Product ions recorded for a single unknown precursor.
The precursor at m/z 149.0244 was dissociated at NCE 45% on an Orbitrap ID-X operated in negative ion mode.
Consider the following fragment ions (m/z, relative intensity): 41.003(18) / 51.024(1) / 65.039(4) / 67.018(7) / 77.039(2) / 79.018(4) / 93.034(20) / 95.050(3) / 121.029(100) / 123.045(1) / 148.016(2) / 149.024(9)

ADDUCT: [M-H]-
NEUTRAL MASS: 150.0317
PRECURSOR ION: C8H5O3-
FRAGMENTS: 121.029 C7H5O2-, 93.034 C6H5O-, 41.003 C2HO-
NEUTRAL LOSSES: CO (carbon monoxide) to 121.029
FORMULA: C8H6O3
RDBE: 6
CLASS: Benzofurans
GROUPS: ketone, phenol, benzene ring
SMILES: O=C1COc2cc(O)ccc21
